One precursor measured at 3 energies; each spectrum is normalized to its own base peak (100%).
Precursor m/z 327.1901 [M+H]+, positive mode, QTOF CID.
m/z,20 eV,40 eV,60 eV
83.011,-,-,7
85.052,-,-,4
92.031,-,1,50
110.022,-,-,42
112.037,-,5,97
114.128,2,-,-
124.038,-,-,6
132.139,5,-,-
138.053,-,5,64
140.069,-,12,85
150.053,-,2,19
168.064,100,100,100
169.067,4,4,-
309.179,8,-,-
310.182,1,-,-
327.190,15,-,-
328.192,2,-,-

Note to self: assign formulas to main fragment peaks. 168.064 C6H9F3NO+, 150.053 C6H7F3N+, 140.069 C5H9F3N+, 138.053 C5H7F3N+, 112.037 C3H5F3N+, 110.022 C3H3F3N+, 92.031 C3H4F2N+. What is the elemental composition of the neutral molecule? C14H25F3N2O3. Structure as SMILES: CC(C)(C)CC(CO)NC(=O)C1COCCN1CC(F)(F)F. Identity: N-(1-hydroxy-4,4-dimethylpentan-2-yl)-4-(2,2,2-trifluoroethyl)morpholine-3-carboxamide.
